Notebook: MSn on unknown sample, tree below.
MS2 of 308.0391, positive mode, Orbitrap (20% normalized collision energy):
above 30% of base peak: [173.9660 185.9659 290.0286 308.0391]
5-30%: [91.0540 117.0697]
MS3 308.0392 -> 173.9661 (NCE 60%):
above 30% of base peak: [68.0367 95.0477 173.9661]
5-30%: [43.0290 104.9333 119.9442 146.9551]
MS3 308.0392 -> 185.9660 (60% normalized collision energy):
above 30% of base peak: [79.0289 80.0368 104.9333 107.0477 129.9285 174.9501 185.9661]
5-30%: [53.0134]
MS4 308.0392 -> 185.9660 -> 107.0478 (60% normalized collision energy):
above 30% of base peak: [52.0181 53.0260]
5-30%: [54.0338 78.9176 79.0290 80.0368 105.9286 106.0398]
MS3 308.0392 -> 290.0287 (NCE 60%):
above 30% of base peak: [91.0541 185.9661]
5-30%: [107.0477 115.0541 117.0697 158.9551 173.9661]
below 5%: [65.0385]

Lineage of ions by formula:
C13H15BrN3O+ -(C9H10O)-> C4H5BrN3+
C13H15BrN3O+ -(C8H10O)-> C5H5BrN3+ -(Br)-> C5H5N3+
C13H15BrN3O+ -(H2O)-> C13H13BrN3+
{"adduct": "[M+H]+", "formula": "C13H14BrN3O", "smiles": "OC(CNc1ncc(Br)cn1)Cc1ccccc1"}
